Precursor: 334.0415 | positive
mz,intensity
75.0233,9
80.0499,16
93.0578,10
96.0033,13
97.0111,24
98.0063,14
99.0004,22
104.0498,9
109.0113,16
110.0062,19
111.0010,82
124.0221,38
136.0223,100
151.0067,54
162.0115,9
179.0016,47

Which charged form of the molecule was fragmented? [M+H]+. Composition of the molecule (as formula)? C15H12ClN3O2S. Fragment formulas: 179.0016 C8H4ClN2O+, 151.0067 C7H4ClN2+, 136.0223 C7H6NS+. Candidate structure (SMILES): Clc1ccccc1-c1noc(-c2cnc(C3CCCO3)s2)n1. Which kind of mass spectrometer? Bruker timsTOF Pro 2. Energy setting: 60 eV. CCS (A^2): 179.8.
